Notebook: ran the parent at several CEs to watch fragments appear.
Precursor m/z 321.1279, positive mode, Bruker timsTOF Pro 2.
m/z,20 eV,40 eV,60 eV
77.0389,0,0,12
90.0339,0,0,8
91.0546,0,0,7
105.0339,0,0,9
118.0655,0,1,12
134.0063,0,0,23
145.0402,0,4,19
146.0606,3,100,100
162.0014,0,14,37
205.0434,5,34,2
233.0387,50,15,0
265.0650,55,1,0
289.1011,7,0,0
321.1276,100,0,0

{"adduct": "[M+H]+", "formula": "C16H20N2O3S", "smiles": "COC(=O)C(C)Sc1nc2ccccc2c(=O)n1CC(C)C", "name": "methyl 2-{[3-(2-methylpropyl)-4-oxo-3,4-dihydroquinazolin-2-yl]sulfanyl}propanoate"}
